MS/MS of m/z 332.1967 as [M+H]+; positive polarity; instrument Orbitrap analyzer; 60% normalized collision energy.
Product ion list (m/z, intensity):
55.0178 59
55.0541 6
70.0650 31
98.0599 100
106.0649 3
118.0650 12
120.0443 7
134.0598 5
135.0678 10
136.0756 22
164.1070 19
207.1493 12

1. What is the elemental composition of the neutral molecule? C18H25N3O3
2. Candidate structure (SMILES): CCOc1ccccc1N1CCN(C(=O)C2CCCC(=O)N2)CC1
